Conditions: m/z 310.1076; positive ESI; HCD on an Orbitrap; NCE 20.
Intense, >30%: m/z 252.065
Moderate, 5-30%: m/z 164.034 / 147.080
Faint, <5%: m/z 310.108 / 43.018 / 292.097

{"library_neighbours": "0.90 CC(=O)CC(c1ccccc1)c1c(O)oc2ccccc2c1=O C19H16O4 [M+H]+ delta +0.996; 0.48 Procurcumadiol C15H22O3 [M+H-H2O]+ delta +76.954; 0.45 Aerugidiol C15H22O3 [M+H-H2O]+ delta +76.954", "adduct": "[M+H]+", "formula": "C18H15NO4", "groups": "ketone, benzene ring, pyridine", "smiles": "CC(=O)CC(c1ccccc1)c1c(O)c2ncccc2oc1=O"}
